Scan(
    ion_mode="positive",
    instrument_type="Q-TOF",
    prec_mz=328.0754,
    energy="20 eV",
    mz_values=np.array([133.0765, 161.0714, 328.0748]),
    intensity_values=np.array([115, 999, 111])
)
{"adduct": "[M+H]+", "formula": "C16H13N3O3S", "precursor_ion": "C16H14N3O3S+", "groups": "lactam; aniline nitrogen; nitrile; sulfonamide; benzene ring", "smiles": "CN1C(=O)CN(S(=O)(=O)c2cccc(C#N)c2)c2ccccc21"}
